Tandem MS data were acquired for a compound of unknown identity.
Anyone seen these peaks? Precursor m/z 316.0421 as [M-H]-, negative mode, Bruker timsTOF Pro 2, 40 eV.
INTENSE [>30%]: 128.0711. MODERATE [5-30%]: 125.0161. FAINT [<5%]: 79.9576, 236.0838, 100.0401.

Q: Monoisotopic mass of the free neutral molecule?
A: 317.0489
Q: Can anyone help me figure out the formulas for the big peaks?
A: 128.0711 C6H10NO2-; 125.0161 C7H6Cl-
Q: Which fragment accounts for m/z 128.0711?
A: C6H10NO2-
Q: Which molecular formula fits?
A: C13H16ClNO4S
Q: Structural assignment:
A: c1(Cl)ccccc1CS(=O)(=O)N1C(C)CCC1C(=O)O
Q: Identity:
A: rac-(2R,5R)-1-[(2-chlorophenyl)methanesulfonyl]-5-methylpyrrolidine-2-carboxylic acid
